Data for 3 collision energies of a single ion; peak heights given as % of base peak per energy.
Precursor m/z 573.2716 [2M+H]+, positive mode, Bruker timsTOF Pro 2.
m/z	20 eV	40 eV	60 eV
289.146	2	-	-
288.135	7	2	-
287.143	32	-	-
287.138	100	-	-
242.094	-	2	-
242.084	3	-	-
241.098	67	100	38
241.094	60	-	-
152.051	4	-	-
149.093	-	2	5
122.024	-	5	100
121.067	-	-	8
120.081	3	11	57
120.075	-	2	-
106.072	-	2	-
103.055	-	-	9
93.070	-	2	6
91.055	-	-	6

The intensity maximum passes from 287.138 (C16H19N2O3+) at low energy to 122.024 (C6H4NO2+) at high energy.
Fragments	287.138 C16H19N2O3+, 241.098 C14H13N2O2+, 122.024 C6H4NO2+, 120.081 C8H10N+
Formula	C16H18N2O3
Smiles	CCOCc1ccc(CNC(=O)c2ccc(O)nc2)cc1
